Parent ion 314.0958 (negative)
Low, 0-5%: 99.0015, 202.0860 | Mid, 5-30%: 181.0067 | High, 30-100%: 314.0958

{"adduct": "[M-H]-", "neutral_mass": "315.1041", "candidate_formulas": "C8H21N5O4S2 (-1.3 ppm), C16H17N3O2S (-3.4 ppm), C10H22ClN3O4S (+3.6 ppm), C8H19ClFN7OS (-4.3 ppm), C14H16F3N3S (+4.4 ppm); 23 CHNOPSFCl formulas within 5 ppm", "formula": "C16H17N3O2S", "fragments": "202.0860 C12H12NO2-, 181.0067 C7H5N2O2S-, 99.0015 C3H3N2S-", "groups": "amide; lactam; benzene ring; thiazole", "smiles": "Cc1ccc(N2CC(C(=O)Nc3nccs3)CC2=O)c(C)c1", "instrument": "Orbitrap ID-X", "collision_energy": "NCE 20"}
